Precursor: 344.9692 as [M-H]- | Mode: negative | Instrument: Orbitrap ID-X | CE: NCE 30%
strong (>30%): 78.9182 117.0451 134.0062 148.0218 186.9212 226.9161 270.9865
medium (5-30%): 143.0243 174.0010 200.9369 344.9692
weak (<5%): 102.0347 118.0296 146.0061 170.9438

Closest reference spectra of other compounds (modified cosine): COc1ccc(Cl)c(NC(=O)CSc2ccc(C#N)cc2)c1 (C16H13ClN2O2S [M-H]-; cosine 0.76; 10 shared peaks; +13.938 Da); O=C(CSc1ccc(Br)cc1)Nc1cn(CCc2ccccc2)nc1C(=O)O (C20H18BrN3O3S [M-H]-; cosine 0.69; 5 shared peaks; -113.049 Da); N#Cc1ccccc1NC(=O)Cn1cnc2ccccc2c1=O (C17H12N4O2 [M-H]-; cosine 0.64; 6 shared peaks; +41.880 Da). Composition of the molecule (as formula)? C15H11BrN2OS. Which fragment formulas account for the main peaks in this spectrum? 226.9161 C8H4BrOS-, 186.9212 C6H4BrS-, 148.0218 C8H6NS-, 117.0451 C7H5N2-, 78.9182 Br-. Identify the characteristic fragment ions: 78.9182 = bromide. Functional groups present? amide, nitrile, thioether, benzene ring, aryl bromide. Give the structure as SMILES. N#Cc1ccc(NC(=O)CSc2ccc(Br)cc2)cc1.
